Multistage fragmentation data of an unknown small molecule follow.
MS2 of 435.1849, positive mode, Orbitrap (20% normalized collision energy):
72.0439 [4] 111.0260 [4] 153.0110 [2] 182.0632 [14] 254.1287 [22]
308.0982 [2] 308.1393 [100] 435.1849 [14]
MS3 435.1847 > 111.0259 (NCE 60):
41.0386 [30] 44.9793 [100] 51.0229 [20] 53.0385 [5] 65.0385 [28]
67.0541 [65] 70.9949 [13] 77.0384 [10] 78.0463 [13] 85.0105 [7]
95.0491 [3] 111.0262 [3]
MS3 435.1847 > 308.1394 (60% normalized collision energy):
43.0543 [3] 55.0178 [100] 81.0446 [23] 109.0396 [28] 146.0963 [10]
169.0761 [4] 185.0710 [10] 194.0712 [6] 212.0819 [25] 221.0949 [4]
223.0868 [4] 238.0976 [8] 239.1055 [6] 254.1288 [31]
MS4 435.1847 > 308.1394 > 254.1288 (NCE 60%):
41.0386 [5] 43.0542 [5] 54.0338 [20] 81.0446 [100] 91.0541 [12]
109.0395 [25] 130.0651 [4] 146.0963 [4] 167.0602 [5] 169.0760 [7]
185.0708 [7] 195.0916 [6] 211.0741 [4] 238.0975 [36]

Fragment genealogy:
C24H27N4O2S+ -(C18H20N4O2)-> C6H7S+
C24H27N4O2S+ -(C6H9NS)-> C18H18N3O2+ -(C3H2O)-> C15H16N3O+
Q: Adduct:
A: [M+H]+
Q: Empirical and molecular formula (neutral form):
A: C24H26N4O2S
Q: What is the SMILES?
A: CC(C)c1ccc(-c2cc3c(=O)n(CCC(=O)NCCc4cccs4)ccn3n2)cc1
